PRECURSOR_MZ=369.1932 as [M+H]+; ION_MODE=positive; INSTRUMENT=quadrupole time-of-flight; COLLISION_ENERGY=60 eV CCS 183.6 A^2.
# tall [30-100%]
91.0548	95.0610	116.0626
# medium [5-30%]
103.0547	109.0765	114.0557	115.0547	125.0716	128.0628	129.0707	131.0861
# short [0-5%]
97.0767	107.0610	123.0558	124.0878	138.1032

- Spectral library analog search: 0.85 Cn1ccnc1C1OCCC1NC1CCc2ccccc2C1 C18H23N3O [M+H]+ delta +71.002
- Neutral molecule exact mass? 368.1848
- Candidate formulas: C19H32Cl2F2 (+2.7 ppm), C20H24N4O3 (+2.9 ppm), C15H24F4N4O2 (+6.5 ppm), C25H24N2O (-8.0 ppm); 56 CHNOPSFCl formulas within 10 ppm
- Formula: C20H24N4O3
- Exercise: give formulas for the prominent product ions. 116.0626 C9H8+; 95.0610 C5H7N2+; 91.0548 C7H7+
- What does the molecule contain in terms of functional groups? amide, lactam, benzene ring, morpholine, pyrazole
- What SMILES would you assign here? n1(C)cc(C2C(C(=O)NCC3CC3c3ccccc3)OCC(=O)N2C)cn1
